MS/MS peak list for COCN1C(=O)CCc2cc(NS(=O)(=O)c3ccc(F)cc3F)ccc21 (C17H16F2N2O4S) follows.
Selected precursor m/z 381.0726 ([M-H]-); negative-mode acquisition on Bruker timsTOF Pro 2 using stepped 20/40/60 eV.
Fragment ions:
93.0154 7
108.0259 2
113.0217 28
160.0648 4
176.9827 18
210.0727 3
222.0603 2
223.0685 10
224.0754 6
235.0676 3
251.0628 4
252.0716 8
272.0769 3
288.0378 2
308.0441 4
315.0256 2
316.0325 4
336.0401 10
361.0684 6
381.0737 100
